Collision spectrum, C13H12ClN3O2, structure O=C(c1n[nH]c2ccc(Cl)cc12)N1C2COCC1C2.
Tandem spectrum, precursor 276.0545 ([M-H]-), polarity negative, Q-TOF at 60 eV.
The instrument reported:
strong (>30%): 121.993 149.988
medium (5-30%): 115.031 148.991 151.006
Ion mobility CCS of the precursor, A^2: 160.7
